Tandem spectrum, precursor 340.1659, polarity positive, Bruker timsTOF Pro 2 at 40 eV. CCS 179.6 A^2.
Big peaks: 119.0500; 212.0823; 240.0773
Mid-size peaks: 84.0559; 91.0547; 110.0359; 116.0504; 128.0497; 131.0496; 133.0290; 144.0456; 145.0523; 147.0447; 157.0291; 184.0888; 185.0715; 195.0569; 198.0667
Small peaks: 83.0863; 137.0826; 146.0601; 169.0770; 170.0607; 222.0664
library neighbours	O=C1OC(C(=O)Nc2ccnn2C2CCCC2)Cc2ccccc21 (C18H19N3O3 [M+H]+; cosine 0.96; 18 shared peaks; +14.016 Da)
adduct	[M+H]+
neutral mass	339.1583
candidate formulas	C19H21N3O3 (+1.0 ppm), C13H23F2N3O5 (-5.8 ppm), C19H24ClF2N (+6.2 ppm), C14H27FNO5P (-7.3 ppm); 45 CHNOPSFCl formulas within 10 ppm
formula	C19H21N3O3
name	N-(1-cyclohexyl-1H-pyrazol-5-yl)-1-oxo-3,4-dihydro-1H-2-benzopyran-3-carboxamide
smiles	O=C1OC(C(=O)Nc2ccnn2C2CCCCC2)Cc2ccccc21
